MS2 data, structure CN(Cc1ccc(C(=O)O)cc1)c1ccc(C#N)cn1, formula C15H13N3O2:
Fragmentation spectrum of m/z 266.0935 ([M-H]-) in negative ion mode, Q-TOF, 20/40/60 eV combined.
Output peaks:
# m/z	Abundance	annotation
103.0301	0.06	C6H3N2-
116.0254	0.16	C6H2N3-
132.0570	1.00	C7H6N3-
207.0804	0.05
222.1037	0.31	C14H12N3-
266.0938	0.10	C15H12N3O2-
